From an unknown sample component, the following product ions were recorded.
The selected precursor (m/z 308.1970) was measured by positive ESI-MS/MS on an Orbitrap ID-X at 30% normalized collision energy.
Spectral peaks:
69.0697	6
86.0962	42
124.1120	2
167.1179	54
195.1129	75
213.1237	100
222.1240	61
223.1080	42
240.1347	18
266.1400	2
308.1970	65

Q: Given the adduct [M+H]+, what is the neutral mass? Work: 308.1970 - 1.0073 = 307.1897 Da.
7 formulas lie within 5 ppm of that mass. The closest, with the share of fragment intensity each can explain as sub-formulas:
C16H25N3O3 +0.4 ppm, 100%
C14H27F2N3S +1.1 ppm, 52%
C9H25N9OS -1.8 ppm, 81%
C11H26ClN7O +3.2 ppm, 86%
The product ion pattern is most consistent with C16H25N3O3 (mass error +0.4 ppm, RDBE 6).
Fragments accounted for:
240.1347 C11H18N3O3+, loss of C5H8
223.1080 C11H15N2O3+, loss of C5H11N
222.1240 C11H16N3O2+, loss of C5H10O
195.1129 C10H15N2O2+, loss of C6H11NO
167.1179 C9H15N2O+, loss of C7H11NO2
86.0962 C5H12N+, loss of C11H14N2O3; leucine/isoleucine immonium
69.0697 C5H9+, loss of C11H17N3O3
Likely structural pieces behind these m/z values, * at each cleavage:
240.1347 *NC(=O)CN1C(=O)NC2(CCCCC2C)C1=O
223.1080 *C(=O)CN1C(=O)NC2(CCCCC2C)C1=O
195.1129 *CN1C(=O)NC2(CCCCC2C)C1=O
86.0962 *NC1CCCC1
Structure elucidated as CC1CCCCC12NC(=O)N(CC(=O)NC1CCCC1)C2=O; its formula is C16H25N3O3.
Be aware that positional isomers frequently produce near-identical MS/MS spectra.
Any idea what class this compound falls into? Amino acids, peptides, and analogues
